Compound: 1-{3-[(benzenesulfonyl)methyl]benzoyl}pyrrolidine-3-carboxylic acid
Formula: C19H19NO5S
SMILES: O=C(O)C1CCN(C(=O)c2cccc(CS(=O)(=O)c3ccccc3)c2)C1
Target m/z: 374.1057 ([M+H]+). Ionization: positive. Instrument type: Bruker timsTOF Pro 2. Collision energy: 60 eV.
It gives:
ProductMz,I(rel)
133.029,2
119.050,45
118.042,41
91.055,100
90.047,79
89.039,22
Collision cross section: 187.9
